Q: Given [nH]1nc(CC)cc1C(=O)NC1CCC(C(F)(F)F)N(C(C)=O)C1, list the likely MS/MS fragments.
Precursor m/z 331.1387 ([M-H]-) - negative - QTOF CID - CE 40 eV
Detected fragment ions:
# ABUNDANT
95.0619, 138.0670
# LESS ABUNDANT
149.0713, 212.0824, 219.1247, 229.1096, 289.1295, 331.1396
CCS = 179.0
